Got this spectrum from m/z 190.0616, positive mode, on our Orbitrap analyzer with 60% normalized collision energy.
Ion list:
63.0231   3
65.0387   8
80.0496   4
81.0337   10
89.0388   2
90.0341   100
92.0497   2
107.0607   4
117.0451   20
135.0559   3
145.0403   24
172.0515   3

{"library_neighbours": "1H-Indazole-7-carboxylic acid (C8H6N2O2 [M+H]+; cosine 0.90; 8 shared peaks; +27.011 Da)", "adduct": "[M+H]+", "formula": "C9H7N3O2", "smiles": "n1cnn(-c2ccccc2C(=O)O)c1"}
